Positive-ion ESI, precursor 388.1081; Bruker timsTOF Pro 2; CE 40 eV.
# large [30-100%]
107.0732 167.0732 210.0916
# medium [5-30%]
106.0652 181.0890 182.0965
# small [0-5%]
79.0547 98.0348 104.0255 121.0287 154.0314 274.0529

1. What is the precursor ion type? [M+H]+
2. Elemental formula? C17H17N5O4S
3. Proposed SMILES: Cc1ccc(NS(=O)(=O)c2ccc(C(=O)NCc3n[nH]c(=O)[nH]3)cc2)cc1
